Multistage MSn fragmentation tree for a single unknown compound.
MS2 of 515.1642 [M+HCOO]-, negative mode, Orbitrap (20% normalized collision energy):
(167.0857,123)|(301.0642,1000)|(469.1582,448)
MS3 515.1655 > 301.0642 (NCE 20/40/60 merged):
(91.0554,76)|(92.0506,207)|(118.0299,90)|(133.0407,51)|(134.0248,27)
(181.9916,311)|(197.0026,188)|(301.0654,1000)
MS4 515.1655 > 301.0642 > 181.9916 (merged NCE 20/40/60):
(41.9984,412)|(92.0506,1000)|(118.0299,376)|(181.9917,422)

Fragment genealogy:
C29H27N2O5S- -(C14H14O2)-> C15H13N2O3S- -(C8H9N)-> C7H4NO3S-
Anyone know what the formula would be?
C28H26N2O3S
Please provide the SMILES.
O=C(Nc1ccc(S(=O)(=O)NCCc2ccccc2)cc1)C(c1ccccc1)c1ccccc1
